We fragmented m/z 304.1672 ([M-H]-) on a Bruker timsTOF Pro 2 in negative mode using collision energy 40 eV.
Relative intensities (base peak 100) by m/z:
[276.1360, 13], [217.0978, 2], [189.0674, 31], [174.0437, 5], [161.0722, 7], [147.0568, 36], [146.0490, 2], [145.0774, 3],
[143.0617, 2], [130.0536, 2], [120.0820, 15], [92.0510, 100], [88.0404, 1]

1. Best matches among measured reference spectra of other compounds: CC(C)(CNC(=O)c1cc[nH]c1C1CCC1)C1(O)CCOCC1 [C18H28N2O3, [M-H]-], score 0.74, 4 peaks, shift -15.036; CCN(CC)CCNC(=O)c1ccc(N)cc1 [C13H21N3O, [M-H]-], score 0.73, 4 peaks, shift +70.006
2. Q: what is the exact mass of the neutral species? 305.1739
3. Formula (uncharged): C16H23N3O3
4. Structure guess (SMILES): C1CCC1c1[nH]ccc1C(=O)NC(C)C(=O)N1CCOCC1
5. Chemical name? 2-cyclobutyl-N-[1-(morpholin-4-yl)-1-oxopropan-2-yl]-1H-pyrrole-3-carboxamide
